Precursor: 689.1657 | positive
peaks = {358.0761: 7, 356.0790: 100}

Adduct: [2M+Na]+
Formula: C16H16ClN3O3
Instrument: Bruker timsTOF Pro 2
Collision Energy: 20/40/60 eV combined
Ccs: 255.3
